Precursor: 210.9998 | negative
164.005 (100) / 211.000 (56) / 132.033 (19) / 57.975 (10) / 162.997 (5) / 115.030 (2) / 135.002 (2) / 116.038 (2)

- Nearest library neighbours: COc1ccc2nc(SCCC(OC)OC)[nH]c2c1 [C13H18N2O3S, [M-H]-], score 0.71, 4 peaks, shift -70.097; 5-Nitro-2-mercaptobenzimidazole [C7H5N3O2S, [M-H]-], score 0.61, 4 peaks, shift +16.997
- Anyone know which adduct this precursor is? [M-H]-
- Neutral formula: C8H8N2OS2
- Annotated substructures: aniline nitrogen, thioether, benzene ring
- Proposed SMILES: CSC1=N[S+]([O-])c2ccccc2N1
- Instrument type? Orbitrap ID-X
- Energy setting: stepped or merged NCE 20/30/60
